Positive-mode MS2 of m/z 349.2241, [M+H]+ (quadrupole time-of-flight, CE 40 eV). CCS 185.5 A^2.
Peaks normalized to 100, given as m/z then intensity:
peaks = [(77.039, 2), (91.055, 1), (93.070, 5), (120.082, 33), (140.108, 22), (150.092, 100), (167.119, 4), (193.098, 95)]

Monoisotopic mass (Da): 348.2161. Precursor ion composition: C18H29N4O3+. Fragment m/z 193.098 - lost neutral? C8H16N2O. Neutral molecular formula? C18H28N4O3. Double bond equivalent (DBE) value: 7. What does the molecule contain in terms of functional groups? lactam; methoxy; urea; pyridine. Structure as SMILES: c1(OC)c(C)cnc(CNC(=O)NCCN2CCCCCC2=O)c1C. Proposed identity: 3-[(4-methoxy-3,5-dimethylpyridin-2-yl)methyl]-1-[2-(2-oxoazepan-1-yl)ethyl]urea.
